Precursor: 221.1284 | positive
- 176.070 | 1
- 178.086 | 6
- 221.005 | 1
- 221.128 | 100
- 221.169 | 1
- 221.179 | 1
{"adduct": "[M+H]+", "neutral_mass": "220.1212", "candidate_formulas": "C12H16N2O2 (-0.2 ppm), C7H17ClN6 (+3.6 ppm)", "formula": "C12H16N2O2", "fragments": "178.086 C10H12NO2+", "name": "Eltoprazine", "smiles": "c1cc2c(c(N3CCNCC3)c1)OCCO2", "instrument": "Orbitrap ID-X", "collision_energy": "NCE 20"}
